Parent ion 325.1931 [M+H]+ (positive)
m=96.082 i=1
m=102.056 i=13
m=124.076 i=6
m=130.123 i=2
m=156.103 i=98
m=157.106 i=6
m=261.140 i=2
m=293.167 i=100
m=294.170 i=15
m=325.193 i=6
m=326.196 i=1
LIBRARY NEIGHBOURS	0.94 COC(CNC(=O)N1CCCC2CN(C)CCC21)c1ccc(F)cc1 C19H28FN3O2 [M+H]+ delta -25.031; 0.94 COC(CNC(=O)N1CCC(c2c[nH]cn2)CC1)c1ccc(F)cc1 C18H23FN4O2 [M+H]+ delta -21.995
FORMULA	C17H25FN2O3
PRECURSOR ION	C17H26FN2O3+
FRAGMENTS	293.167 C16H22FN2O2+; 156.103 C8H14NO2+; 124.076 C7H10NO+; 102.056 C4H8NO2+
SMILES	COCC1CCCN(C(=O)NCC(OC)c2ccc(F)cc2)C1
INSTRUMENT	Bruker timsTOF Pro 2
COLLISION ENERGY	20 eV
CCS	173.7
